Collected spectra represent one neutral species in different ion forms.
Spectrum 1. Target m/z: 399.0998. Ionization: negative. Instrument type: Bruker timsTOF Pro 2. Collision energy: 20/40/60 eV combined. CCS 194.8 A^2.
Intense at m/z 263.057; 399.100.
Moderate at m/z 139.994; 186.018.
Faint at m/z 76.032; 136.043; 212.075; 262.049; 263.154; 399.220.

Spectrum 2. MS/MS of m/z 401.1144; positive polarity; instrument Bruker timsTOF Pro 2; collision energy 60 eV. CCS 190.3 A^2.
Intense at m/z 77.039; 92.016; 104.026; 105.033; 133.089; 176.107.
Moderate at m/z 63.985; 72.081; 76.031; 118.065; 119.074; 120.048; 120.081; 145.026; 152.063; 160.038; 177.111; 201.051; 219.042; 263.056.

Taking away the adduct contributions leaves 400.1071 from 399.0998 as [M-H]-; 400.1071 from 401.1144 as [M+H]+.
Q: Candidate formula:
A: C18H19F3N2O3S
Q: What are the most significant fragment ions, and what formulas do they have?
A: from the [M-H]- precursor, 212.075 C10H14NO2S-; 186.018 C8H3F3NO-; 76.032 C6H4-
Q: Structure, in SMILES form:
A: CCN(CC)S(=O)(=O)c1ccc(C(=O)Nc2cccc(C(F)(F)F)c2)cc1
